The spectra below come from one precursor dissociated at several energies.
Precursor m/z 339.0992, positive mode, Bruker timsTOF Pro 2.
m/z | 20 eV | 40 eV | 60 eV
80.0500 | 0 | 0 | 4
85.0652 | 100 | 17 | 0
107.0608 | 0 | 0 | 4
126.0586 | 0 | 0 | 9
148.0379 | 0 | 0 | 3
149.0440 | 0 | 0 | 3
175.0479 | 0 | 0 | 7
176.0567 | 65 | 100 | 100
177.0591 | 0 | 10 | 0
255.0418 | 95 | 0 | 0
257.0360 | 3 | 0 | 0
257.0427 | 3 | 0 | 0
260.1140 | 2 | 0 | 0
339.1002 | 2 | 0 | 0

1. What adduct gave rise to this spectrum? [M+H]+
2. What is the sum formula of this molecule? C13H17F3N2O3S
3. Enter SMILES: N(C(=O)CC(C)C)c1cc(C(F)(F)F)ccc1NS(C)(=O)=O
